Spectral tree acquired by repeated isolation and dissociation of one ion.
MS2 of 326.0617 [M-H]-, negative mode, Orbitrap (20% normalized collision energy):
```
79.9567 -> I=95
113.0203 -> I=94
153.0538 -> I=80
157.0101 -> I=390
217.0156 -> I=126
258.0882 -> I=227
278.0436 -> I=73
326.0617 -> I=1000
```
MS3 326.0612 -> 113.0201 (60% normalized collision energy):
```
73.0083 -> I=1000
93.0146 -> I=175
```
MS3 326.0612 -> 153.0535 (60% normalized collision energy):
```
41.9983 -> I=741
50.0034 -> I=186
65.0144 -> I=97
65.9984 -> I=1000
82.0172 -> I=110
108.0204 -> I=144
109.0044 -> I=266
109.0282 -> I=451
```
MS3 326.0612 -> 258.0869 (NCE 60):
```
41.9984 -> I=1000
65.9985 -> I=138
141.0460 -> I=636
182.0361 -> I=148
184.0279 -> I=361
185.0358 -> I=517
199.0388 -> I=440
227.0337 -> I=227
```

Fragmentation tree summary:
C13H13FN3O4S- -(C7H6FO2S)-> C6H7N3O2-
Q: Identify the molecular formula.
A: C13H14FN3O4S
Q: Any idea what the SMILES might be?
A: COc1ncc(NS(=O)(=O)Cc2ccccc2F)c(OC)n1
